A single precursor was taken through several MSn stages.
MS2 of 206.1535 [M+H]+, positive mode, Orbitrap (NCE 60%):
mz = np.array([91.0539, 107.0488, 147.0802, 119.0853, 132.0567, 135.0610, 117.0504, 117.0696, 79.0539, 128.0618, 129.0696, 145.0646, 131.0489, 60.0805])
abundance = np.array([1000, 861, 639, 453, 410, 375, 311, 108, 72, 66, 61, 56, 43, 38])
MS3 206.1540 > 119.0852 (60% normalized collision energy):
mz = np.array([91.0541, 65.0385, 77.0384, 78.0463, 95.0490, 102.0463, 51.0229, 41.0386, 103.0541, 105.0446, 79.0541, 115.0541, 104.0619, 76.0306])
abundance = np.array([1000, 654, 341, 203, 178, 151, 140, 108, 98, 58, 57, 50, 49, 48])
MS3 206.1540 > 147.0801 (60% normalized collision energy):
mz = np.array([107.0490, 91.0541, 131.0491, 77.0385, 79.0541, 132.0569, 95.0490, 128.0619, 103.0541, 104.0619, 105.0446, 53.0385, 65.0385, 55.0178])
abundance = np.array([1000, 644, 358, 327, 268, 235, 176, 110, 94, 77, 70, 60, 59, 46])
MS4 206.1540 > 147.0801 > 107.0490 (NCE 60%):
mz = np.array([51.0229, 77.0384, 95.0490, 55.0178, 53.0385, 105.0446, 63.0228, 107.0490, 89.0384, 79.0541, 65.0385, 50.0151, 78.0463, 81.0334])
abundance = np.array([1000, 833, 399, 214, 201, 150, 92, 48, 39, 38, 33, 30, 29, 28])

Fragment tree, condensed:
C13H20NO+ -(C4H9NO)-> C9H11+
C13H20NO+ -(C3H9N)-> C10H11O+ -(C3H4)-> C7H7O+
{"formula": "C13H19NO", "smiles": "CCCNC1CCc2c(O)cccc2C1"}
